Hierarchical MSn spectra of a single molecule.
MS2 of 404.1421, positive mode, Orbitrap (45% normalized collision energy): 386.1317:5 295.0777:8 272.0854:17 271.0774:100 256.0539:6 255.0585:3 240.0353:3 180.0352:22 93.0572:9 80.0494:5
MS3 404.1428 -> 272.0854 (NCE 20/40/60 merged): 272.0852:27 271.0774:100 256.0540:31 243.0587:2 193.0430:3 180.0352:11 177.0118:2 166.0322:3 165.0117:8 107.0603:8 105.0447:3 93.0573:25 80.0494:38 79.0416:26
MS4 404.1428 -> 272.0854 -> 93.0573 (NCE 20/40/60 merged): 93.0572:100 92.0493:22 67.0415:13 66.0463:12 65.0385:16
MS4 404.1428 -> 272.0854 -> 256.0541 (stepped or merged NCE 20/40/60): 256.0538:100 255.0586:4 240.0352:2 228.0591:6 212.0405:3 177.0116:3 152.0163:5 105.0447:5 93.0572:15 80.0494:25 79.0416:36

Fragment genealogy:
C23H22N3O2S+ -(C9H8O)-> C14H14N3OS+ -(C8H7N2OS)-> C6H7N+
C23H22N3O2S+ -(C9H8O)-> C14H14N3OS+ -(CH4)-> C13H10N3OS+
Ionized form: [M+H]+. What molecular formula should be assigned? C23H21N3O2S. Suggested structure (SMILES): COc1ccc2nc(N(Cc3ccncc3)C(=O)CCc3ccccc3)sc2c1.
